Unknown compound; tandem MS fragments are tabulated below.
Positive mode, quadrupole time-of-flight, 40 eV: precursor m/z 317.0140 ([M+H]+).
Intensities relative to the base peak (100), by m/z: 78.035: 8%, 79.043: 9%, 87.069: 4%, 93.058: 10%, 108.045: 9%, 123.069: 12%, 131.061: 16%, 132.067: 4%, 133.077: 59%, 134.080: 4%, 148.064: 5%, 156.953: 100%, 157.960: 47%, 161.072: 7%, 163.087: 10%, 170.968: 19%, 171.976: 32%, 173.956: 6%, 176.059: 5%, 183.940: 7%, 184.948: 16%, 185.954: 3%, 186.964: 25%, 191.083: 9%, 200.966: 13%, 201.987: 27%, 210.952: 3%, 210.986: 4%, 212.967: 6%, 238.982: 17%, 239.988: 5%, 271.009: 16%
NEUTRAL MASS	316.0059
PRECURSOR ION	C11H14BrN2O4+
FRAGMENTS	238.982 C9H8BrN2O+; 157.960 C5H5BrN+; 156.953 C5H4BrN+
FORMULA	C11H13BrN2O4
RDBE	6
GROUPS	carboxylic acid, amide, methoxy, pyridine, aryl bromide
SMILES	O(C)CC(C)(NC(=O)c1ccncc1Br)C(=O)O
